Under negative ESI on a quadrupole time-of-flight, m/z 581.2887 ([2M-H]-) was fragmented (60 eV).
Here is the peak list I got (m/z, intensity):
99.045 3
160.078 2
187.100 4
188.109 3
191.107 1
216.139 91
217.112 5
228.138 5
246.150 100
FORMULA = C16H21NO4
PRECURSOR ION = C32H41N2O8-
SMILES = CCC(NC(=O)C1CCCOC1)(C(=O)O)c1ccccc1
